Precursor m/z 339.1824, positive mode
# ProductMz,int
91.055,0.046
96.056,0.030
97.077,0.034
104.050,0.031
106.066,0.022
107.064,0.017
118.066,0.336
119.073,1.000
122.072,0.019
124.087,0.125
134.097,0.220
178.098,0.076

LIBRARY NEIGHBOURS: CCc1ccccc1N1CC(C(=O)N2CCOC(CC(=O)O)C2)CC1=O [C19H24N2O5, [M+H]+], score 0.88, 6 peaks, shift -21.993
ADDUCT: [M+H]+
CANDIDATE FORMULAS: C11H24ClFN8O (+1.7 ppm), C19H22N4O2 (+2.5 ppm), C16H26N4O2S (-7.5 ppm); 38 CHNOPSFCl formulas within 10 ppm
FORMULA: C19H22N4O2
FRAGMENTS: 178.098 C9H12N3O+, 134.097 C9H12N+, 124.087 C6H10N3+, 119.073 C8H9N+, 118.066 C8H8N+, 104.050 C7H6N+, 97.077 C5H9N2+, 91.055 C7H7+
SMILES: C(=O)(C1CC(=O)N(c2ccccc2CC)C1)N1CCCc2n[nH]cc21
INSTRUMENT: Bruker timsTOF Pro 2
COLLISION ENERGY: 60 eV
CCS: 184.2
